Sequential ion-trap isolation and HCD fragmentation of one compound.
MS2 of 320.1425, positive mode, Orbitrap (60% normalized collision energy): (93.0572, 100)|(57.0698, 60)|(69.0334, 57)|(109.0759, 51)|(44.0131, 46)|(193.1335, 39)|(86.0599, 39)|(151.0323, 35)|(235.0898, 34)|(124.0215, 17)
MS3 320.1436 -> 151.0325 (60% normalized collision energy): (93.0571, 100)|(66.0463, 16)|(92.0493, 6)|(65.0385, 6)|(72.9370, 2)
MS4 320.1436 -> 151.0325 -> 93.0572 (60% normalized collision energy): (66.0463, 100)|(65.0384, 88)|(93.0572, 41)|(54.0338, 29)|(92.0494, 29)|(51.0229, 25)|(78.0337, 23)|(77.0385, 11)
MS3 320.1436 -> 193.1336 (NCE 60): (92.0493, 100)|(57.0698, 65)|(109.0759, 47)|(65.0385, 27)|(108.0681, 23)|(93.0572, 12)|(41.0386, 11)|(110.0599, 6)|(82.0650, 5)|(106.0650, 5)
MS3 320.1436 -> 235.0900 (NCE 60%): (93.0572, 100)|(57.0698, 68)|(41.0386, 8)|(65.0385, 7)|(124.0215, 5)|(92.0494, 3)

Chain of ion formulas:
C16H22N3O2S+ -(C9H15NO2)-> C7H7N2S+ -(CNS)-> C6H7N+
C16H22N3O2S+ -(C5H5NOS)-> C11H17N2O+
C16H22N3O2S+ -(C4H7NO)-> C12H15N2OS+
ADDUCT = [M+H]+
FORMULA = C16H21N3O2S
SMILES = CC(C)CC(=O)Nc1ccc(NC(=S)NC(=O)C2CC2)cc1
